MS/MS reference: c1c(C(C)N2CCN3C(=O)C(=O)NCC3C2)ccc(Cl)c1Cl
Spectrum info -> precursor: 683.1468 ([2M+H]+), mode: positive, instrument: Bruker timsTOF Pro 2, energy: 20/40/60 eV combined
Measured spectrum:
- >30%: 170.093,172.992
- 5-30%: 142.098
- <5%: 97.075
CCS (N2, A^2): 257.1
